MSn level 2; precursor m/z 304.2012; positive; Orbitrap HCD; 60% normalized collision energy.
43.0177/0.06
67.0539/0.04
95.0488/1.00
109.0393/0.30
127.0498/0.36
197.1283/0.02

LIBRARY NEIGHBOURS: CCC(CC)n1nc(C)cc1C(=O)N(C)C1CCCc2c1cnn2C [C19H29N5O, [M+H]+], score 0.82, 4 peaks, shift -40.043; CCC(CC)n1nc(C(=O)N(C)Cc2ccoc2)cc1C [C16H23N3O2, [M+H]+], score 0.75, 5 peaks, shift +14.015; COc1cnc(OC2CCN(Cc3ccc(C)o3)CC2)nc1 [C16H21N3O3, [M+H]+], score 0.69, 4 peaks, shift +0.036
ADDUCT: [M+H]+
NEUTRAL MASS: 303.1947
CANDIDATE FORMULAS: C12H26ClN7 (+0.3 ppm), C12H25F4N3O (+1.8 ppm), C17H25N3O2 (-2.5 ppm), C10H22FN9O (+2.6 ppm), C10H25N9S (-4.7 ppm)
FORMULA: C17H25N3O2
FRAGMENTS: 109.0393 C5H5N2O+, 95.0488 C6H7O+, 67.0539 C5H7+, 43.0177 C2H3O+
SMILES: CCC(CC)n1nc(C(=O)N(C)Cc2ccc(C)o2)cc1C
